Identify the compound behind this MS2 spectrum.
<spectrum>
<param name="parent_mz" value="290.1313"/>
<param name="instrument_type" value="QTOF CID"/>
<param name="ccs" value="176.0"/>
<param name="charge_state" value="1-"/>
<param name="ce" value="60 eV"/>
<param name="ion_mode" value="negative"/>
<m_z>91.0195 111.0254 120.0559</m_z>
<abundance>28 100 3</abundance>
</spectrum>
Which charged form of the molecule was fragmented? [M-H]-
Neutral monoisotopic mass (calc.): 291.1383
State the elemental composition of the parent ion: C15H17FN3O2-
Fragment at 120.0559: C6H6N3-
The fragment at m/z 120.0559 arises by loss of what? C9H11FO2
Give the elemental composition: C15H18FN3O2
Unsaturation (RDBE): 8
Annotated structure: CCc1cc(C(=O)NCC(C)Oc2cccc(F)c2)[nH]n1
